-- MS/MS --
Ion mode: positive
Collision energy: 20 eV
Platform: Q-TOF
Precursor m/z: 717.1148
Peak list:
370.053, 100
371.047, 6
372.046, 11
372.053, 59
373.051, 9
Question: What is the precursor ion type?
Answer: [2M+Na]+
Question: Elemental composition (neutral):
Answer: C16H18BrN3O
Question: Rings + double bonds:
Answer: 9
